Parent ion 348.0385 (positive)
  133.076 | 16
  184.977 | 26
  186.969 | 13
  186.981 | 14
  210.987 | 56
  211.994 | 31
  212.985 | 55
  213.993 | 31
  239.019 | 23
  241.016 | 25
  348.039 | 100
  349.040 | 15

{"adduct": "[M+H]+", "formula": "C12H18BrN3O2S", "groups": "sulfonamide; pyridine; piperidine; aryl bromide", "smiles": "S(C)(=O)(=O)N(C)C1CCN(c2cncc(Br)c2)CC1", "instrument": "Bruker timsTOF Pro 2", "collision_energy": "stepped 20/40/60 eV", "ccs": "170.8"}
